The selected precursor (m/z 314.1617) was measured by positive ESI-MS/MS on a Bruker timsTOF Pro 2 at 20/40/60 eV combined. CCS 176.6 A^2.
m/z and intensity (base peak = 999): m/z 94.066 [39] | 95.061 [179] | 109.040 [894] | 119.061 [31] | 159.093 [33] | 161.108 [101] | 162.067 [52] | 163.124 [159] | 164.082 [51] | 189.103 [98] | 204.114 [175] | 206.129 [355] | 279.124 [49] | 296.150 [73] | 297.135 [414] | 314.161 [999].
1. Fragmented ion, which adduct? [M+H]+
2. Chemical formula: C16H19N5O2
3. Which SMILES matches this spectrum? Cc1c[nH]nc1C(=O)Nc1cc(C(N)=O)ccc1N1CCCC1
